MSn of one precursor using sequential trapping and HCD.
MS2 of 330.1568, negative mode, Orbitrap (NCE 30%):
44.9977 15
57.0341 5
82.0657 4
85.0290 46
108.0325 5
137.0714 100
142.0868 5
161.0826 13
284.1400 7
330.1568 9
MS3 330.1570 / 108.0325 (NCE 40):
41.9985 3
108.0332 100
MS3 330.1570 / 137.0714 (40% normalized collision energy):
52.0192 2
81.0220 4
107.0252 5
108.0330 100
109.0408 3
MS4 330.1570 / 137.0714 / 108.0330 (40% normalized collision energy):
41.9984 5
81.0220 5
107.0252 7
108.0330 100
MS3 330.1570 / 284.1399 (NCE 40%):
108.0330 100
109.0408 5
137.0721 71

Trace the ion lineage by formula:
C16H20N5O3-, minus C9H11N3O2 gives C7H9N2O-, minus C2H5 gives C5H4N2O-
C16H20N5O3-, minus H2N2O gives C16H18N3O2-
{"adduct": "[M-H]-", "formula": "C16H21N5O3", "smiles": "Cc1nn(C)c2ncc(NC(=O)N3CCOC4(CCOC4)C3)cc12"}
